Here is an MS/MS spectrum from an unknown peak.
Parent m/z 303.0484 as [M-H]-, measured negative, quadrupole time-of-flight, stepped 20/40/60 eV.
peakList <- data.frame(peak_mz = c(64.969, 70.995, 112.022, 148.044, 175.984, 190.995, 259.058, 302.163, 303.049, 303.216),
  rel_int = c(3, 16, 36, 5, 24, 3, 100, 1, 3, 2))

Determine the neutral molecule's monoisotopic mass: 304.0551. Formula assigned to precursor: C11H15N2O4S2-. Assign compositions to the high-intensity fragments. 259.058 C10H15N2O2S2-, 175.984 C5H6NO2S2-, 112.022 C5H6NS-. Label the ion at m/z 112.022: C5H6NS-. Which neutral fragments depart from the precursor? CO2 (carbon dioxide) to 259.058. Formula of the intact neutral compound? C11H16N2O4S2. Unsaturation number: 5. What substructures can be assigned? carboxylic acid, sulfonamide, pyrrolidine, thiazole. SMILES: Cc1nc(C)c(S(=O)(=O)N2CC(C)C(C(=O)O)C2)s1.
